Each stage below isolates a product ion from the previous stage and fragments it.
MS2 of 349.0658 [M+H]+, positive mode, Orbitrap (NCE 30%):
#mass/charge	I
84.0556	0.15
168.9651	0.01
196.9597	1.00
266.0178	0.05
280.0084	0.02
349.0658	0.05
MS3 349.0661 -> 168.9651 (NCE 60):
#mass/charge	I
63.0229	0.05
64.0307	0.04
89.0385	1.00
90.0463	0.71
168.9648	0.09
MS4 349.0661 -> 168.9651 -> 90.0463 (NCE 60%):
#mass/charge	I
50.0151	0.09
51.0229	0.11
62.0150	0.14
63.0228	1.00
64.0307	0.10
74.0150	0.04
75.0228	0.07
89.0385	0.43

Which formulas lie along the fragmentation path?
C15H18BrN4O+ -(C8H12N4O)-> C7H6Br+ -(Br)-> C7H6+
1. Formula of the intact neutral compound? C15H17BrN4O
2. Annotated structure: O=C(c1cc(Br)ccc1C)N1CCCC1c1nncn1C
